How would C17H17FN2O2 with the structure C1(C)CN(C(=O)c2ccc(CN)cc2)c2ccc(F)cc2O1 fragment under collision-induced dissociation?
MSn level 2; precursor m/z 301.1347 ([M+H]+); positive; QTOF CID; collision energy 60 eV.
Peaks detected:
89.039 (100), 105.034 (43), 77.039 (24), 106.066 (13, C7H8N+), 79.055 (12), 134.061 (11), 116.050 (10, C8H6N+), 138.036 (3, C7H5FNO+), 91.054 (3, C7H7+)
Ion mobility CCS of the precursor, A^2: 169.4
